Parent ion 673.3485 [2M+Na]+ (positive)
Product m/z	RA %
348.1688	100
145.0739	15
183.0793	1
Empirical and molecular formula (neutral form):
C19H23N3O2
Which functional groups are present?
urea; benzene ring; pyridine
Structure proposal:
CC1(C)CC(NC(=O)NCCc2ccccn2)c2ccccc2O1
Instrument:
Bruker timsTOF Pro 2
Energy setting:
20/40/60 eV combined
Collision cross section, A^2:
258.6
